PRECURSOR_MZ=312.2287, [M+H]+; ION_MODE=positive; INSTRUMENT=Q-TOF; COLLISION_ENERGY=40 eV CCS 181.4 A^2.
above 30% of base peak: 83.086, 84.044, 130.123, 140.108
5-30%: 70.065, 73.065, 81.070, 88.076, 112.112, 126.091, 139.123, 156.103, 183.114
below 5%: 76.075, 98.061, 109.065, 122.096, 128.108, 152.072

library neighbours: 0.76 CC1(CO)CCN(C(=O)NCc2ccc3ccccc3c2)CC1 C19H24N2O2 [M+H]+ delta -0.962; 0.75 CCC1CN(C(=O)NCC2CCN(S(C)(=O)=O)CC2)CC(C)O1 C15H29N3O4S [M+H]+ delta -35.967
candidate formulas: C16H29N3O3 (+1.7 ppm), C11H30ClN7O (+4.5 ppm), C14H26FN7 (-6.3 ppm), C9H26FN9O2 (+6.7 ppm), C11H27F2N7O (-9.9 ppm); 12 CHNOPSFCl formulas within 10 ppm
formula: C16H29N3O3
fragments: 156.103 C8H14NO2+; 140.108 C8H14NO+; 139.123 C8H15N2+; 130.123 C7H16NO+; 112.112 C7H14N+; 84.044 C4H6NO+; 83.086 C6H11+; 81.070 C6H9+
smiles: C(C)C1CN(C(=O)NC2CCC(C(=O)NC)CC2)CC(C)O1
name: 2-ethyl-6-methyl-N-[4-(methylcarbamoyl)cyclohexyl]morpholine-4-carboxamide
